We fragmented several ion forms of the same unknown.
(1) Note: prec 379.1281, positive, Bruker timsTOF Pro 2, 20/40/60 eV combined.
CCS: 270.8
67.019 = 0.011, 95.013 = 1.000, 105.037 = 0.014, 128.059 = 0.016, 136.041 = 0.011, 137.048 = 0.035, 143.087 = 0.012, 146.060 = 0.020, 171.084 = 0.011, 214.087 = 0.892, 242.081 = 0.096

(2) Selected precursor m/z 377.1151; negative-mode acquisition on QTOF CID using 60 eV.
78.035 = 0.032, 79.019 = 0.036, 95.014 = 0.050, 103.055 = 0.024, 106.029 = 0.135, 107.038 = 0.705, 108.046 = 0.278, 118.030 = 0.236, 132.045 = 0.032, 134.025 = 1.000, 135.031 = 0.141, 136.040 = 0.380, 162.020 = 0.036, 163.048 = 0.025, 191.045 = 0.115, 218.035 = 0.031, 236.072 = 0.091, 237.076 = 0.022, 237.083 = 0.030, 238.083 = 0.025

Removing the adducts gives 378.1208 from 379.1281 as [M+H]+, 378.1224 from 377.1151 as [M-H]-.
Formula: C21H18N2O5
Fragment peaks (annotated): from the [M+H]+ precursor, 242.081 C14H12NO3+, 214.087 C13H12NO2+, 137.048 C7H7NO2+, 95.013 C5H3O2+
Can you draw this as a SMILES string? O=C(NC(Cc1ccccc1)C(=O)Nc1ccc2c(c1)OCO2)c1ccco1
